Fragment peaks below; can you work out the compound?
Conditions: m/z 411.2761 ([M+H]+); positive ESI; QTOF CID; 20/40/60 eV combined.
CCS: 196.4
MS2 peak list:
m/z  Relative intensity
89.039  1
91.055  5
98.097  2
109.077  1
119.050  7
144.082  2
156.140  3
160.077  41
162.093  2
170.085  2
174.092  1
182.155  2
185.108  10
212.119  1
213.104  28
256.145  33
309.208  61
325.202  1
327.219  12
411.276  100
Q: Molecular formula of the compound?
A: C24H34N4O2
Q: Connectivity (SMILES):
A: Cc1cc(C)n(Cc2cccc(C(=O)N3CCN(C(=O)C(C)(C)C)CC3(C)C)c2)n1
